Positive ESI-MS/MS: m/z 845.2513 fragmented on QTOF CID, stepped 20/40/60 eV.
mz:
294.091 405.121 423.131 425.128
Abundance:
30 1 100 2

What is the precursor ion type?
[2M+H]+
MolecularFormula:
C19H20F2N4O3S
